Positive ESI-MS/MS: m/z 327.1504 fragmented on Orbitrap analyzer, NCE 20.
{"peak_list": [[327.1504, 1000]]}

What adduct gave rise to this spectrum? [M+H]+
Candidate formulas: C19H19FN2O2 (+0.2 ppm), C12H27N2O4PS (+0.6 ppm), C16H20F2N2O3 (-3.3 ppm), C14H19F5N2O (+4.2 ppm); 23 CHNOPSFCl formulas within 5 ppm
Molecular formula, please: C19H19FN2O2
Formula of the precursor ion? C19H20FN2O2+
